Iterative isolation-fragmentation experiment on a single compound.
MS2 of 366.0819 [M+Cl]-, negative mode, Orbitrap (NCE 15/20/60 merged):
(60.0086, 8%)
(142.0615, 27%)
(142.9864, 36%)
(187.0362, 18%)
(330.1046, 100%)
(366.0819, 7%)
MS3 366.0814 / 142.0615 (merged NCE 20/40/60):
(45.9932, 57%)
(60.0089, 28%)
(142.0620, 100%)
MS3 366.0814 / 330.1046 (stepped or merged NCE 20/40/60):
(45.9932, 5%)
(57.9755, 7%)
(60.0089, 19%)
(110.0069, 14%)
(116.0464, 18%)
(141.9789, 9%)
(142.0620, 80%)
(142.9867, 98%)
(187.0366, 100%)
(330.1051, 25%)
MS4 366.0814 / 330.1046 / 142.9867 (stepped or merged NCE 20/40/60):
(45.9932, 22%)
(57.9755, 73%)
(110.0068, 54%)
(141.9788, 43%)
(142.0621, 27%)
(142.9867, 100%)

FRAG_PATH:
C12H21ClN5O2S2-, minus C7H13ClN2S2 gives C5H8N3O2-
C12H21ClN5O2S2-, minus ClH gives C12H20N5O2S2-, minus C7H15N4O2 gives C5H5NS2-
- Assigned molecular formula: C12H21N5O2S2
- Compound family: Azoles / Thiazoles
- Elucidated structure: CNC(=C[N+](=O)[O-])NCCSCc1csc(CN(C)C)n1
- Which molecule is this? Axid Ar
